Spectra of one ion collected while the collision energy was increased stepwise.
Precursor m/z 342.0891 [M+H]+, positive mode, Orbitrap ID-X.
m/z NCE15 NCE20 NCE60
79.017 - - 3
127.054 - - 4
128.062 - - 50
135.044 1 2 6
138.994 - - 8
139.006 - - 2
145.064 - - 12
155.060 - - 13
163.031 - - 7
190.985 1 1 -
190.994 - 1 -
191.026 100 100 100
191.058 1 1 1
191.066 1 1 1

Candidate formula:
C19H16ClNO3
Structure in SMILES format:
Clc1cccc(-c2ccc(CNCc3ccc4c(c3)OCO4)o2)c1
